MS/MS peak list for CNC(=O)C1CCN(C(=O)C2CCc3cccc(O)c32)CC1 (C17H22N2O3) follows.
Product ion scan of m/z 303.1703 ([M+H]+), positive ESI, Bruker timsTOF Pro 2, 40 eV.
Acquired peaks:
(84.081,6); (105.070,15); (112.076,34); (133.065,100); (143.118,10)
Ion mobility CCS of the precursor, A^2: 170.8
